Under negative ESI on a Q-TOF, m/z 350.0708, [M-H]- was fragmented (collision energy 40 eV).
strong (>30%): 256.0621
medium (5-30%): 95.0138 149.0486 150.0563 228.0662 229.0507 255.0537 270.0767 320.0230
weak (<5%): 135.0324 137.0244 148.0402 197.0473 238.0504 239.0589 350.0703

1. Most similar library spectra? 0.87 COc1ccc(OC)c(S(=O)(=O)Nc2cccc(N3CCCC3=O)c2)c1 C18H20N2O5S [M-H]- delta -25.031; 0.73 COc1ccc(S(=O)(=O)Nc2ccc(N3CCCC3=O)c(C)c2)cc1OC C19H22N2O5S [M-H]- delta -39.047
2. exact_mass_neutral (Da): 351.0777
3. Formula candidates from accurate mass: C14H17ClF3N3S (-0.9 ppm), C16H17NO6S (+1.2 ppm), C16H15ClFN3O3 (-1.5 ppm), C11H19Cl2N7S (-5.4 ppm), C11H21Cl2F2N3OS (+8.6 ppm); 106 CHNOPSFCl formulas within 10 ppm
4. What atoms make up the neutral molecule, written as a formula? C16H17NO6S
5. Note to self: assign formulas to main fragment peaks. 320.0230 C14H10NO6S-, 150.0563 C8H8NO2-, 149.0486 C8H7NO2-
6. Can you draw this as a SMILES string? COC(=O)c1cccc(NS(=O)(=O)c2cc(OC)ccc2OC)c1
